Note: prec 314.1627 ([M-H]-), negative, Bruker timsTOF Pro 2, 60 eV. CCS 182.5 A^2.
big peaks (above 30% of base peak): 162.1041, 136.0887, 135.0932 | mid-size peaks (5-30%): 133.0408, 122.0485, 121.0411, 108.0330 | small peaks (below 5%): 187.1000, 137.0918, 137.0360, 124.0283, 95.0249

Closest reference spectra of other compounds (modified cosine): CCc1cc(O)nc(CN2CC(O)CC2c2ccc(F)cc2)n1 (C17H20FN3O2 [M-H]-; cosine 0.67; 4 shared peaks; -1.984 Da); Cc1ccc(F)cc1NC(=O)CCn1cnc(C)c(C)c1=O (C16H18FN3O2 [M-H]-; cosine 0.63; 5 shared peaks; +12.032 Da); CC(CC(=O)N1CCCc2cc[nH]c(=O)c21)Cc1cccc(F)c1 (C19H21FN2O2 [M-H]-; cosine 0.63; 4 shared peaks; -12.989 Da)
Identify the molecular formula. C16H21N5O2
Annotate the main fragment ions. 162.1041 C9H12N3-, 136.0887 C7H10N3-, 135.0932 C8H11N2-, 133.0408 C7H5N2O-, 121.0411 C6H5N2O-
Report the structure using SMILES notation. COc1cnc(C2CCCN2c2ccnc(C(C)C)n2)[nH]c1=O
Substance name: 5-methoxy-2-{1-[2-(propan-2-yl)pyrimidin-4-yl]pyrrolidin-2-yl}-3,4-dihydropyrimidin-4-one
